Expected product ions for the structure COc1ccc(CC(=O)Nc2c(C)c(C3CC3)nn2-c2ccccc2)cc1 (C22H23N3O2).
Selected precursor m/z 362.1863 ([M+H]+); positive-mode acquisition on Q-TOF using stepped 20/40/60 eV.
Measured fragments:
strong (>30%): 121.065 [C8H9O+] 214.135 [C13H16N3+] 362.188 [C22H24N3O2+]
medium (5-30%): 77.039 [C6H5+] 118.066 [C8H8N+] 130.066 [C9H8N+] 132.069 172.090 173.096
weak (<5%): 91.055 [C7H7+] 93.058 94.065 103.055 [C8H7+] 119.063 120.081 [C8H10N+] 122.074 147.092 159.093 [C10H11N2+] 186.104 [C11H12N3+] 197.107 [C13H13N2+]
